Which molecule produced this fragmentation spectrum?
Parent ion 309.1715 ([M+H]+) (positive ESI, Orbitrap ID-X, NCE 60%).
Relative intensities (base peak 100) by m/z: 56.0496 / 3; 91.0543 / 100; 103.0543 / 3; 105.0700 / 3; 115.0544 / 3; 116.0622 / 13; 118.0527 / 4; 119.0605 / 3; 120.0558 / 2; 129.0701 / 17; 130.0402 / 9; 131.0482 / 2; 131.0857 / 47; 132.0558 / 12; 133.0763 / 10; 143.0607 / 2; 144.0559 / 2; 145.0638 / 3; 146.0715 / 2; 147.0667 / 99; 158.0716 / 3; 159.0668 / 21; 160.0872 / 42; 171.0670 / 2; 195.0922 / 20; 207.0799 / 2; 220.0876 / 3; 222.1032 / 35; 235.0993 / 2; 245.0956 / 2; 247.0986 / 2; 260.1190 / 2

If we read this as [M+H]+, the neutral should be 309.1715 - 1.0073 = 308.1642 Da.
We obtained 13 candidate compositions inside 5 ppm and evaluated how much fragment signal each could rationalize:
C18H20N4O +1.7 ppm, 99%
C15H21FN4O2 -2.0 ppm, 86%
C8H18F2N10O +3.0 ppm, 53%
C16H25N2O2P -3.7 ppm, 44%
C8H21FN10S -4.3 ppm, 51%
Going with C18H20N4O here - most fragments fit it, +1.7 ppm off, RDBE 11.
Identify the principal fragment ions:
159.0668 C8H7N4+, loss of C10H14O
147.0667 C7H7N4+, loss of C11H14O
132.0558 C7H6N3+, loss of C11H15NO
131.0857 C10H11+, loss of C8H10N4O
130.0402 C7H4N3+, loss of C11H17NO
129.0701 C10H9+, loss of C8H12N4O
116.0622 C9H8+, loss of C9H13N4O
105.0700 C8H9+, loss of C10H12N4O
91.0543 C7H7+, loss of C11H14N4O
Substructure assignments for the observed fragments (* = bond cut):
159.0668 *CNc1ncnc2cnccc12
147.0667 *Nc1ncnc2cnccc12
132.0558 *c1ncnc2cnccc12
131.0857 *CC(*)(CC)c1ccccc1
Verdict: N-(2-Methoxy-2-phenylbutyl)pyrido[3,4-d]pyrimidin-4-amine, formula C18H20N4O, SMILES CCC(CNc1ncnc2cnccc12)(OC)c1ccccc1.
